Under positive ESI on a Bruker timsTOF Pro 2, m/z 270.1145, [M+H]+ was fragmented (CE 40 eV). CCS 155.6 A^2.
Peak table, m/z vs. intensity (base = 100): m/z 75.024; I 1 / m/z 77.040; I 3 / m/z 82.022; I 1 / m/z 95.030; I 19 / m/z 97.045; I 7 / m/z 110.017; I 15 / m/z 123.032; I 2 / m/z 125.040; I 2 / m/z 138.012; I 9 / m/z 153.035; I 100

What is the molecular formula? C13H16FNO4. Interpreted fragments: 153.035 C8H6FO2+, 138.012 C7H3FO2+, 110.017 C6H3FO+, 97.045 C6H6F+, 95.030 C6H4F+. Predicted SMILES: O(C)C(=O)C(C)(C)NC(=O)c1cc(F)ccc1OC. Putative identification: methyl 2-[(5-fluoro-2-methoxyphenyl)formamido]-2-methylpropanoate.
